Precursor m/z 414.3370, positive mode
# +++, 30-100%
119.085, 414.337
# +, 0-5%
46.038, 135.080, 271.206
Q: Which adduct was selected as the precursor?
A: [M+H]+
Q: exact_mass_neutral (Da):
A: 413.3294
Q: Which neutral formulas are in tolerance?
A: C20H43N7S (-0.8 ppm), C27H43NO2 (+0.8 ppm), C17H41F2N7O2 (+1.8 ppm), C22H43F4NO (+4.0 ppm); 7 CHNOPSFCl formulas within 5 ppm
Q: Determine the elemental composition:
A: C27H43NO2
Q: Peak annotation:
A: 271.206 C19H27O+, 119.085 C9H11+
Q: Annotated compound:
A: solasodine
Q: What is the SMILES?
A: C1(C)C2C(CC3C4CC=C5CC(O)CCC5(C)C4CCC32C)OC12CCC(C)CN2
Q: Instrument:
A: Orbitrap ID-X
Q: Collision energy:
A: NCE 20%
